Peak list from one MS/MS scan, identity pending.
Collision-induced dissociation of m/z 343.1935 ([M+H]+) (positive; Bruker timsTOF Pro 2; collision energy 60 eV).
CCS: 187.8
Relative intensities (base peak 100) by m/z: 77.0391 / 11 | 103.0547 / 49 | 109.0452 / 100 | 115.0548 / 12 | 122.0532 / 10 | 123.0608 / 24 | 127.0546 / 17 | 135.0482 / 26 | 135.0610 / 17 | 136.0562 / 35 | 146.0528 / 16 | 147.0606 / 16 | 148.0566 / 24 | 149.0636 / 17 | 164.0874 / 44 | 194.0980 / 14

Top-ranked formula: C19H23FN4O
In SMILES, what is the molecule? Fc1cccc(C2CN(Cc3nnc(C4CC4)n3C3CC3)CCO2)c1
